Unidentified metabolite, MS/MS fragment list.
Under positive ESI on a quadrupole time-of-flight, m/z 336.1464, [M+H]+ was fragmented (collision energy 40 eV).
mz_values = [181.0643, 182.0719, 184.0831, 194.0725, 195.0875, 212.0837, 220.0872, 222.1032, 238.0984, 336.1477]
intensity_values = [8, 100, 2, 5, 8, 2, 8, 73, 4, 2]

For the [M+H]+ case the neutral comes to 336.1464 - 1.0073 = 335.1391 Da.
49 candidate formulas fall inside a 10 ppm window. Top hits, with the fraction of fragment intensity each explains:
C9H19FN9O2P +2.4 ppm, 100%
C18H17N5O2 +2.7 ppm, 100%
C10H21N7O4S +4.6 ppm, 100%
C13H18ClN9 +5.2 ppm, 100%
C13H15F2N9 -8.1 ppm, 98%
C18H17N5O2 or C13H18ClN9? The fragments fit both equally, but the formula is C18H17N5O2 (+2.7 ppm, RDBE 13).
Assigned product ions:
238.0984 C14H12N3O+, loss of C4H6N2O
222.1032 C14H12N3+, loss of C4H6N2O2
220.0872 C14H10N3+, loss of C4H8N2O2
194.0725 C12H8N3+, loss of C6H10N2O2
182.0719 C11H8N3+, loss of C7H10N2O2
Formula C18H17N5O2 - structure Cn1cc(OC2CN(c3c(C#N)cnc4ccccc34)CC2O)cn1.
